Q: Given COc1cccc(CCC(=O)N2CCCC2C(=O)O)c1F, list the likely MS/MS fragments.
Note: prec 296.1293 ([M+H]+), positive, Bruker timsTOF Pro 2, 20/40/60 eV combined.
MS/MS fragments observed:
strong (>30%): 70.0655 [C4H8N+] 116.0710 [C5H10NO2+] 153.0714 [C9H10FO+]
medium (5-30%): 77.0387 [C6H5+] 103.0544 [C8H7+] 109.0455 [C7H6F+] 138.0481 [C8H7FO+] 139.0554 [C8H8FO+] 181.0664 [C10H10FO2+] 250.1233 [C14H17FNO2+] 296.1303 [C15H19FNO4+]
weak (<5%): 91.0544 [C7H7+] 96.0371 [C6H5F+] 101.0387 [C8H5+] 118.0418 [C8H6O+] 121.0453 [C8H6F+]
CCS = 161.3
